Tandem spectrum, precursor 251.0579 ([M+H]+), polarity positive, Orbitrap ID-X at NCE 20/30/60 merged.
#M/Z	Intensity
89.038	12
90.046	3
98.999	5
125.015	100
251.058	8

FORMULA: C12H11ClN2O2
SMILES: Cc1nn(Cc2cccc(Cl)c2)cc1C(=O)O
